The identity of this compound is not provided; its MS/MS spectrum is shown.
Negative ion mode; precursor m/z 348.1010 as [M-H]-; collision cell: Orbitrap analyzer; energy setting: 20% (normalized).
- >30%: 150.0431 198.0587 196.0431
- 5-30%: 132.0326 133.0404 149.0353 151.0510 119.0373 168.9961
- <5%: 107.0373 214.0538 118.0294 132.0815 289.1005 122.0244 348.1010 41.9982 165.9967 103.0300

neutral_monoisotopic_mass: 349.1096
Fragment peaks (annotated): 198.0587 C9H12NO2S-; 196.0431 C9H10NO2S-; 150.0431 C7H6N2O2-; 133.0404 C7H5N2O-; 132.0326 C7H4N2O-
Fragment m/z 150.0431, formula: C7H6N2O2-
What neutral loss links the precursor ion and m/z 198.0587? C7H6N2O2
Which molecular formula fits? C16H19N3O4S
RDBE: 9
Substructure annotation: amide; tertiary amine; benzene ring
Connectivity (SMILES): CN(C)Cc1ccc(S(=O)(=O)n2ccc(C=CC(=O)NO)c2)cc1
Molecule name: Resminostat
